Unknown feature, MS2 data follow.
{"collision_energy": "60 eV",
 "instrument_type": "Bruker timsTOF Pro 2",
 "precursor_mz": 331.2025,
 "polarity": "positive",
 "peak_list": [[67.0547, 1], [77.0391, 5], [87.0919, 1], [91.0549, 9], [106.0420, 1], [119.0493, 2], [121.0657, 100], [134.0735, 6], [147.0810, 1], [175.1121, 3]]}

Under [M+H]+, neutral M equals 331.2025 - 1.0073 = 330.1952 Da.
Mass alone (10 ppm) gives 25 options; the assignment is C19H26N2O3, error +2.7 ppm, RDBE 8.
What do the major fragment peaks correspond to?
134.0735 C9H10O+, loss of C10H17N2O2
121.0657 C8H9O+, loss of C11H18N2O2
91.0549 C7H7+, loss of C12H20N2O3
77.0391 C6H5+, loss of C13H22N2O3; phenyl
Bond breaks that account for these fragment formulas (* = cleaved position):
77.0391 *c1ccc(*)cc1
Name: 1-{4-[1-(4-methoxyphenyl)cyclopentanecarbonyl]piperazin-1-yl}ethan-1-one; Formula: C19H26N2O3; SMILES: COc1ccc(C2(C(=O)N3CCN(C(C)=O)CC3)CCCC2)cc1
